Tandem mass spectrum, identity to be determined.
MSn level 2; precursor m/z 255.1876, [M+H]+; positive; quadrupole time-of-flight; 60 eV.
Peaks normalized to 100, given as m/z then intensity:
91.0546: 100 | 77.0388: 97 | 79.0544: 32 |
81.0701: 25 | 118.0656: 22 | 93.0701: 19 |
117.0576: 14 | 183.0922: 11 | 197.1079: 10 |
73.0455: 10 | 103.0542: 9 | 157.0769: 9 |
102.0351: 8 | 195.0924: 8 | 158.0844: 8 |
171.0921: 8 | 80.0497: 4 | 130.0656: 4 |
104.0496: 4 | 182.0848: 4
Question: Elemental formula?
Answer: C14H23FN2O
Question: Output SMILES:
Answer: CC1(F)CCN(C(=O)C2CC3CC(N)C3C2)CC1
Question: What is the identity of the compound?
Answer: rac-(1R,5R,6S)-3-(4-fluoro-4-methylpiperidine-1-carbonyl)bicyclo[3.2.0]heptan-6-amine
